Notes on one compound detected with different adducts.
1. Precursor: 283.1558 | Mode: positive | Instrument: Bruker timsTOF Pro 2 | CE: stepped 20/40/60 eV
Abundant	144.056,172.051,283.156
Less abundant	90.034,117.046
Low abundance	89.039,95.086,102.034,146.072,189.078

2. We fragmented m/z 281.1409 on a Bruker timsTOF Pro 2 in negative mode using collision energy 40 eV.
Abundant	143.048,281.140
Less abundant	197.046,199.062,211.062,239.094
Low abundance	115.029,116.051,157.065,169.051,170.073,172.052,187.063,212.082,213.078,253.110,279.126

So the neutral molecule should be 282.1485 from 283.1558 as [M+H]+; 282.1482 from 281.1409 as [M-H]-.
1. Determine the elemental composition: C16H18N4O
2. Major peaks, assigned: from the [M+H]+ precursor, 172.051 C9H6N3O+, 144.056 C8H6N3+, 95.086 C7H11+, 90.034 C6H4N+
3. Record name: 5-[3-(2-cyclopropylpyrrolidine-1-carbonyl)phenyl]-1H-1,2,4-triazole
4. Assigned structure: O=C(c1cccc(-c2ncn[nH]2)c1)N1CCCC1C1CC1
